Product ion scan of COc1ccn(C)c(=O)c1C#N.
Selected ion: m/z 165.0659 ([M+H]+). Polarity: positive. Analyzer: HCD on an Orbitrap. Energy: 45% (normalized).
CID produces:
42.034 (40), 68.049 (24), 80.049 (16), 82.028 (95), 83.012 (29), 84.044 (89), 108.044 (33), 110.060 (38), 138.055 (100), 150.042 (14), 165.066 (85)
